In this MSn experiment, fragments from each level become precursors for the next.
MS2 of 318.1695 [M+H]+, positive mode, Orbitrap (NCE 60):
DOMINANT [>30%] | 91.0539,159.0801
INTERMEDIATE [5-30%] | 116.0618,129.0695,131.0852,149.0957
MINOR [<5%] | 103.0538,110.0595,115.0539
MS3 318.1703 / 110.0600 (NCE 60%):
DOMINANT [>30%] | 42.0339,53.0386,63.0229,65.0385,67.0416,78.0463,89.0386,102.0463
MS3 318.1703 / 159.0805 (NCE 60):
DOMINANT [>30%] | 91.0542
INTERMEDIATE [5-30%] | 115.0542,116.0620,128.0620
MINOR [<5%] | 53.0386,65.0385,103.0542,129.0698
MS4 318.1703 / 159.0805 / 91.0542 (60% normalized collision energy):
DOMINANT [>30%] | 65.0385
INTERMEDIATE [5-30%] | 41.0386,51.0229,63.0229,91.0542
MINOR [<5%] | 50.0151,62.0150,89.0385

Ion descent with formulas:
C18H24NO4+, minus C12H16O3 gives C6H8NO+
C18H24NO4+, minus C7H13NO3 gives C11H11O+, minus C4H4O gives C7H7+
formula	C18H23NO4
smiles	COCC1(C(=O)O)CCN(C(=O)c2ccc3c(c2)CCCC3)C1
